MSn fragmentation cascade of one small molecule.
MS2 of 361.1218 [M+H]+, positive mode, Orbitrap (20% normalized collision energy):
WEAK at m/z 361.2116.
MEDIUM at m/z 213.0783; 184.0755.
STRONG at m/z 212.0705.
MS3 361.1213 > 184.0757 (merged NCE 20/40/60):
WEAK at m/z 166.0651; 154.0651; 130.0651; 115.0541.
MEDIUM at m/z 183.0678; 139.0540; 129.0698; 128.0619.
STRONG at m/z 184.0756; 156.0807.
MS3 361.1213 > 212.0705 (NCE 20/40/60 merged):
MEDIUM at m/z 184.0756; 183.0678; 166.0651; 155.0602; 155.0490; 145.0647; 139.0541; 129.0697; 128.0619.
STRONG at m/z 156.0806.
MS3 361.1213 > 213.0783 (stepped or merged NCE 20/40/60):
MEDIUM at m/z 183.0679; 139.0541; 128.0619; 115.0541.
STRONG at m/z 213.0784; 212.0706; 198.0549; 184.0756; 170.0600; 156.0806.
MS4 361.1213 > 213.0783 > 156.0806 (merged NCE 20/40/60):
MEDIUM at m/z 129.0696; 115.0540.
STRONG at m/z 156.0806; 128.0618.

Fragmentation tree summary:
C18H21N2O4S+ -(C6H11NO3S)-> C12H10NO+
C18H21N2O4S+ -(C5H11NO2S)-> C13H10NO2+
C18H21N2O4S+ -(C5H10NO2S)-> C13H11NO2+ -(C2HO2)-> C11H10N+
Question: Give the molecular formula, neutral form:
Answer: C18H20N2O4S
Question: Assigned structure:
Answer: COc1cc2c(cc1NS(=O)(=O)N1CCCCC1)oc1ccccc12
